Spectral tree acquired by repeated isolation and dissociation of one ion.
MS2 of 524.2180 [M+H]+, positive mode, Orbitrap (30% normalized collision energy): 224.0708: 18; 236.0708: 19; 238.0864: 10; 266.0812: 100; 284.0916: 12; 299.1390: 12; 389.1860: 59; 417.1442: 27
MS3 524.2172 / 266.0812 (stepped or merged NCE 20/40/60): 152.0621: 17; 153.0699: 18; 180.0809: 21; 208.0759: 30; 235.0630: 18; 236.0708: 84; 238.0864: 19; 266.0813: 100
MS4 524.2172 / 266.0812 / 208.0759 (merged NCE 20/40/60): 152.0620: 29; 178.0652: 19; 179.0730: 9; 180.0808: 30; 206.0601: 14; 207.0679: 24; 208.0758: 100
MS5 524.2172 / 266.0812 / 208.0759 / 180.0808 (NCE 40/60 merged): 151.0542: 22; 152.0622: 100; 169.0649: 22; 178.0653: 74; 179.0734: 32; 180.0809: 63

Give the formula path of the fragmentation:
C31H30N3O5+, minus C15H18N2O2 gives C16H12NO3+, minus C2H2O2 gives C14H10NO+, minus CO gives C13H10N+
FORMULA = C31H29N3O5
CLASS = Organoheterocyclic compounds > Diazanaphthalenes > Benzodiazines
SMILES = COc1ccc(C2Nc3cccc(O)c3C(=O)N2Cc2ccccc2)cc1COc1ccc(NC(C)=O)cc1
